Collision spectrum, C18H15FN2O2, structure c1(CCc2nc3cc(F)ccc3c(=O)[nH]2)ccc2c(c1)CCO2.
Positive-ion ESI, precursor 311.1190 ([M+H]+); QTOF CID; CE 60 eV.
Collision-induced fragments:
+++, above 30% of base peak: 79.054 105.070 133.065
++, 5-30%: 77.039 103.054 115.055
+, below 5%: 91.054
CCS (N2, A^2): 168.2
